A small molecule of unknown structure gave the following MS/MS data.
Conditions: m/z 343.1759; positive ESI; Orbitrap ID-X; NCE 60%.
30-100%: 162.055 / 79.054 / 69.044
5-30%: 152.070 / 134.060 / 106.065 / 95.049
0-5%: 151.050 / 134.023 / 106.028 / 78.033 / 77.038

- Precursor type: [M+H]+
- Peak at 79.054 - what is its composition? C6H7+
- Give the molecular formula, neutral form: C18H22N4O3
- What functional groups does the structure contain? amide; alcohol; pyridine; pyrazole
- Structure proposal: O=C(NC1CC(Cn2cccn2)CC1O)c1cnc2c(c1)CCCO2
